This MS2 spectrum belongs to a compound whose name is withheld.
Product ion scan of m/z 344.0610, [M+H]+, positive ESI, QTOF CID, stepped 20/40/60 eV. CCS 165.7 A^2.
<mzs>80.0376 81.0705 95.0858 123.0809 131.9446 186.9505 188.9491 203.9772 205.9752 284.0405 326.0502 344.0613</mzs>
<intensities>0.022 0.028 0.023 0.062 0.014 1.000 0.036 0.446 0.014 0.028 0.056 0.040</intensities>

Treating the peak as [M+H]+ leaves a neutral of 344.0610 - 1.0073 = 343.0537 Da.
Allowing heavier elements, C13H18BrN3O3 fits at +1.7 ppm (RDBE 6).
Annotated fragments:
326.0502 C13H17BrN3O2+, loss of water (H2O)
203.9772 C5H7BrN3O+, loss of C8H12O2
186.9505 C5H4BrN2O+, loss of C8H15NO2
123.0809 C8H11O+, loss of C5H8BrN3O2
Observed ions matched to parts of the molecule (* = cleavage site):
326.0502 *C(=O)CC1(NC(=O)c2nn(C)cc2Br)CCCCC1
203.9772 *NC(=O)c1nn(C)cc1Br
186.9505 *C(=O)c1nn(C)cc1Br
123.0809 *C(=O)CC1(*)CCCCC1
Annotation: Cn1cc(Br)c(C(=O)NC2(CC(=O)O)CCCCC2)n1, C13H18BrN3O3
